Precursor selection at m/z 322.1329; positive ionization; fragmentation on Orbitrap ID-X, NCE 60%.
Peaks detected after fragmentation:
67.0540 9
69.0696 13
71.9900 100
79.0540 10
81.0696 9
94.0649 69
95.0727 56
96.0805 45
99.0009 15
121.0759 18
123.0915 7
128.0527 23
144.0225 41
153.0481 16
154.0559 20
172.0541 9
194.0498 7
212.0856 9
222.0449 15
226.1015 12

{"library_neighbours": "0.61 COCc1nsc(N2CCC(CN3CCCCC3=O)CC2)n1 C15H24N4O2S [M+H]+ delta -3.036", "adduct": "[M+H]+", "formula": "C14H19N5O2S"}
